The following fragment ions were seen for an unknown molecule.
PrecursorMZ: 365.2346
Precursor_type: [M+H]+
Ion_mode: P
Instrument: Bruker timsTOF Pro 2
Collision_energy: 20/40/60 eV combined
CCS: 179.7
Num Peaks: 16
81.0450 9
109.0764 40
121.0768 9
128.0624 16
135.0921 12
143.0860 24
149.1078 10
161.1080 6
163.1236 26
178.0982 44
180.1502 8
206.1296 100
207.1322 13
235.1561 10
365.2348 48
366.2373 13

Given [M+H]+, one obtains M = 365.2346 - 1.0073 = 364.2273 Da.
10 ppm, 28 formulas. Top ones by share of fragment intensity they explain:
C19H29FN4O2 -0.4 ppm, 92%
C14H30ClFN8 +2.0 ppm, 71%
C22H28N4O +2.8 ppm, 92%
C19H32N4OS -6.5 ppm, 92%
C15H25FN10 +7.0 ppm, 47%
Coverage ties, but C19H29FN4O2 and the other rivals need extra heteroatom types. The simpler C22H28N4O is right (+2.8 ppm; RDBE 11).
The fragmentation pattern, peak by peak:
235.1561 C12H19N4O+, loss of C10H10
206.1296 C11H16N3O+, loss of C11H13N
178.0982 C9H12N3O+, loss of C13H17N
163.1236 C10H15N2+, loss of C12H14N2O
149.1078 C9H13N2+, loss of C13H16N2O
143.0860 C11H11+, loss of C11H18N4O
135.0921 C8H11N2+, loss of C14H18N2O
128.0624 C10H8+, loss of C12H21N4O
109.0764 C6H9N2+, loss of C16H20N2O
Fragmentation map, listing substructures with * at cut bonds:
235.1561 *C(*)NC(=O)N1CCC(c2cnn(CC)c2)CC1
206.1296 *C(=O)N1CCC(c2cnn(CC)c2)CC1
178.0982 *C(=O)N1CCC(c2cnn(*)c2)CC1
163.1236 *CCC(CC*)c1cnn(CC)c1
Compound: CCn1cc(C2CCN(C(=O)NC3C4CCc5ccccc5C43)CC2)cn1; Formula: C22H28N4O
